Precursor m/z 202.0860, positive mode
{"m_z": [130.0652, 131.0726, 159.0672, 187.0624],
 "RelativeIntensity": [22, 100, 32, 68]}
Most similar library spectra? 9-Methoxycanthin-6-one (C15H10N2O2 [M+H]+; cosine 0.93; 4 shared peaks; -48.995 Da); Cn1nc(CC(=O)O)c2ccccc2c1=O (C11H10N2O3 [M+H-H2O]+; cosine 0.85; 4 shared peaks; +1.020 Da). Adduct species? [M+H-H2O]+. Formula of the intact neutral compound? C12H13NO3. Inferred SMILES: COc1ccc2c(c1)c(C(=O)O)c(C)n2C. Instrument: Orbitrap ID-X. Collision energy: NCE 45%.
